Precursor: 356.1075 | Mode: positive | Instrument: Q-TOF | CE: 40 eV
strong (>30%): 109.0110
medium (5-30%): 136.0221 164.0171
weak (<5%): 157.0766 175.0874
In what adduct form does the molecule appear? [M+H]+
Neutral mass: 355.0991
Formula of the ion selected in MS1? C18H18N3O3S+
Which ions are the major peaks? 175.0874 C10H11N2O+, 164.0171 C8H6NOS+, 136.0221 C7H6NS+
Label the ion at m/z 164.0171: C8H6NOS+
For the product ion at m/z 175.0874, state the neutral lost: C8H7NO2S
Neutral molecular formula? C18H17N3O3S
rdbe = 12
Can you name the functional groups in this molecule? ester, aniline nitrogen, pyridine, pyrrolidine, thiophene
Elucidated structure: O=C(OCc1coc(-c2cccs2)n1)c1cccnc1N1CCCC1
